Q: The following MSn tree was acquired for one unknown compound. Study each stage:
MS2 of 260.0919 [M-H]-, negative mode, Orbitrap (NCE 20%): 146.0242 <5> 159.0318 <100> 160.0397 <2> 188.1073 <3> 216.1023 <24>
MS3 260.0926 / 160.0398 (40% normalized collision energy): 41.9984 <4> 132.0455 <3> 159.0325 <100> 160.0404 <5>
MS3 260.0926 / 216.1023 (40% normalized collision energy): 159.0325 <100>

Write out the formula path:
C14H14NO4-, minus C5H8O2 gives C9H6NO2-
C14H14NO4-, minus CO2 gives C13H14NO2-
- Which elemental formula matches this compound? C14H15NO4
- Elucidated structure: CCCCC(C(=O)O)N1C(=O)c2ccccc2C1=O
